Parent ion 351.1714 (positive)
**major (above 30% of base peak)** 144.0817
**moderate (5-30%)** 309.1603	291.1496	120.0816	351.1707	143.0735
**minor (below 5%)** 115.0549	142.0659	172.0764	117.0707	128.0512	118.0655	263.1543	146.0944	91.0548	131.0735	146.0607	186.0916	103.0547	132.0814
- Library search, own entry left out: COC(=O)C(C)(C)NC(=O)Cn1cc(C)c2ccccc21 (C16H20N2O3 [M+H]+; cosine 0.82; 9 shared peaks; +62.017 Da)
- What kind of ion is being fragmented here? [M+H]+
- Formula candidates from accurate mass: C21H22N2O3 (+3.1 ppm), C13H23F5N2O3 (+3.5 ppm), C26H22O (-8.4 ppm); 55 CHNOPSFCl formulas within 10 ppm
- Based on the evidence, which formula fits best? C21H22N2O3
- Which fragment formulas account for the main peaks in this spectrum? 309.1603 C19H21N2O2+; 291.1496 C19H19N2O+; 144.0817 C10H10N+; 143.0735 C10H9N+; 120.0816 C8H10N+
- Which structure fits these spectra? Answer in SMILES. CC(=O)OCCc1cccc(NC(=O)Cc2c[nH]c3cccc(C)c23)c1
- Exam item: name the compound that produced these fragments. 2-{3-[2-(4-methyl-1H-indol-3-yl)acetamido]phenyl}ethyl acetate
- Instrument: Bruker timsTOF Pro 2
- Energy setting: 20/40/60 eV combined
- CCS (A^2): 182.5
